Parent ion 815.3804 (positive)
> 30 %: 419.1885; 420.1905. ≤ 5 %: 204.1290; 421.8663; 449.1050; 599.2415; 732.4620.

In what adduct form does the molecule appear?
[2M+Na]+
Monoisotopic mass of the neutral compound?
396.1950
What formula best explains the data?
C25H24N4O
Assign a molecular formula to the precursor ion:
C50H48N8NaO2+
SMILES:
N#Cc1ccc(NC2CCN(C(=O)C(c3ccccc3)c3ccccc3)CC2)nc1
MS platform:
Bruker timsTOF Pro 2
Which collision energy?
60 eV
CCS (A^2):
276.9
